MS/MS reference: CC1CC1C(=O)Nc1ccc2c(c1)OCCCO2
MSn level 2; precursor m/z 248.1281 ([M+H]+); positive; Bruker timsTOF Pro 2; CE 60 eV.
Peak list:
77.0398  3 = C6H5+, 78.0350  3 = C5H4N+, 80.0139  7 = C4H2NO+, 80.0509  100 = C5H6N+, 81.0583  6 = C5H7N+, 83.0499  8 = C5H7O+, 91.0552  4 = C7H7+, 96.0459  15 = C5H6NO+, 106.0294  13 = C6H4NO+, 108.0451  42 = C6H6NO+, 108.0812  2 = C7H10N+, 109.0282  4 = C6H5O2+, 109.0529  23 = C6H7NO+, 124.0393  6 = C6H6NO2+, 125.0474  3 = C6H7NO2+, 136.0400  12 = C7H6NO2+
